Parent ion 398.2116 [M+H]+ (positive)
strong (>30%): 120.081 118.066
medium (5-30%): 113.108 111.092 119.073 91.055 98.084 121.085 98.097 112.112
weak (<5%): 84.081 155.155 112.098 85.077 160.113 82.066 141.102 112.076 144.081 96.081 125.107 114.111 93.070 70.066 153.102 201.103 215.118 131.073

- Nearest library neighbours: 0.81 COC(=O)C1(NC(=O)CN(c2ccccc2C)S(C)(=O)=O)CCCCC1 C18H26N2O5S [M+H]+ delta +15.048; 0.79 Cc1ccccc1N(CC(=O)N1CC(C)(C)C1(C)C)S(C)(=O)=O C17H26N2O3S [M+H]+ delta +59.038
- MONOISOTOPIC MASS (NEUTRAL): 397.2035
- Formula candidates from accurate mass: C12H28F5N7S (-1.0 ppm), C19H31N3O4S (+2.0 ppm), C11H27F4N7O4 (-4.4 ppm), C17H30F3N3O2S (+8.2 ppm); 64 CHNOPSFCl formulas within 10 ppm
- Which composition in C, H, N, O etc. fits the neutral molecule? C19H31N3O4S
- formula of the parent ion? C19H32N3O4S+
- Fragment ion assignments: 120.081 C8H10N+, 118.066 C8H8N+, 113.108 C6H13N2+
- What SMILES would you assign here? Cc1ccccc1N(CC(=O)N1CCN(CC(C)(C)O)C(C)C1)S(C)(=O)=O
- Which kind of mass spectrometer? Bruker timsTOF Pro 2
- CE: 60 eV
- CCS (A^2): 188.8
